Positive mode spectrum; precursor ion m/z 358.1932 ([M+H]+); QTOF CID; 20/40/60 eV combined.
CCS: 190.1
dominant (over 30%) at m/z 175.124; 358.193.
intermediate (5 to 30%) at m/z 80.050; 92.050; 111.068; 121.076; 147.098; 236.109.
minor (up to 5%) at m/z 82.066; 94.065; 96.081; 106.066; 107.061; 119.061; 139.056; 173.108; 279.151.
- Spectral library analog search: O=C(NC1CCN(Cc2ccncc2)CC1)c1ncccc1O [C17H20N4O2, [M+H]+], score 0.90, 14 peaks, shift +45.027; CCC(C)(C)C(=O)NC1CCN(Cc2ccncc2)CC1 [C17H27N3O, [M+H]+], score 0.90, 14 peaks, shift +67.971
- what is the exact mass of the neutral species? 357.1853
- Chemical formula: C20H24FN3O2
- Which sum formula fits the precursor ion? C20H25FN3O2+
- Give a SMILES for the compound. c1cc(C)cc(OCC(=O)NC2CCN(Cc3ccncc3)CC2)c1F
